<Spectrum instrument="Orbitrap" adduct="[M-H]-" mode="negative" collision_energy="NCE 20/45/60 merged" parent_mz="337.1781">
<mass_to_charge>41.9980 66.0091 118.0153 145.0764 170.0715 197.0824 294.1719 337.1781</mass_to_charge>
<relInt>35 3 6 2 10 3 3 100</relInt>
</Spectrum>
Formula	C18H22N6O
Smiles	Cc1cccc(Nc2nc3nonc3nc2N2CCC(C)CC2)c1C
